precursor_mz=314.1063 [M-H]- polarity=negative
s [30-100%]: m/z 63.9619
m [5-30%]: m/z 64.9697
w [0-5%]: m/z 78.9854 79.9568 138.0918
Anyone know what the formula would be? C14H21NO5S
Exercise: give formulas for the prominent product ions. 138.0918 C8H12NO-, 64.9697 HO2S-, 63.9619 O2S-
Best-matching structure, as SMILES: O=C(O)C1(C(=O)NCC2CCS(=O)(=O)C2)CC2(CCC2)C1
MS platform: Orbitrap ID-X
CE: NCE 60%
